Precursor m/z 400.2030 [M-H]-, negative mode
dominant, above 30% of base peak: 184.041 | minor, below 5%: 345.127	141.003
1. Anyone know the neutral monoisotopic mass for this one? 401.2103
2. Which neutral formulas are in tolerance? C25H27N3O2 (-0.1 ppm), C15H28FN9OS (-4.7 ppm), C15H34ClFN5O2P (-5.0 ppm), C14H35N5O4S2 (-6.9 ppm); 74 CHNOPSFCl formulas within 10 ppm
3. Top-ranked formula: C25H27N3O2
4. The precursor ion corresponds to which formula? C25H26N3O2-
5. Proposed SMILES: O=C(Cc1cc2ccccc2[nH]c1=O)N1CCC2(CCN(Cc3ccccc3)C2)C1
6. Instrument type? Bruker timsTOF Pro 2
7. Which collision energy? 40 eV
8. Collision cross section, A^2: 195.7
